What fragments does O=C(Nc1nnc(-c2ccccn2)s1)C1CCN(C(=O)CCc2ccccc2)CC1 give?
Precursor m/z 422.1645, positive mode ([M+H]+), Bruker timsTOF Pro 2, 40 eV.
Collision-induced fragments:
S (>30%):
112.076 179.039
M (5-30%):
84.081 105.070
Collision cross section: 191.7
